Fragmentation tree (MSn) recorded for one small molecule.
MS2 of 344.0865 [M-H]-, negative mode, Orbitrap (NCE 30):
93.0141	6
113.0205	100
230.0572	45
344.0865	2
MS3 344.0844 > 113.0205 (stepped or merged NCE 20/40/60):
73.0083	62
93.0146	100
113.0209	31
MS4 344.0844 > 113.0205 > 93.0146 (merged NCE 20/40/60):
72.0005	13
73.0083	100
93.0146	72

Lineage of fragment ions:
C17H12F2N3O3- -(C11H9N3O3)-> C6H3F2- -(FH)-> C6H2F-
Question: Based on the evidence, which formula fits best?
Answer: C17H13F2N3O3
Question: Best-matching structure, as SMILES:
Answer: CCOC(=O)c1cnn2ccc(NC(=O)c3c(F)cccc3F)cc12
